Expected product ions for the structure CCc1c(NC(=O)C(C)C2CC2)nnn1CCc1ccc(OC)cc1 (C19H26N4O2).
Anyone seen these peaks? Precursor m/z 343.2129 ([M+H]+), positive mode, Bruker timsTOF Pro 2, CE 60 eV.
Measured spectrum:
# +++ [>30%]
77.040	79.055	103.055	105.070	135.081
# ++ [5-30%]
91.055	119.050	120.057
Ion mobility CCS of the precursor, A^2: 182.8
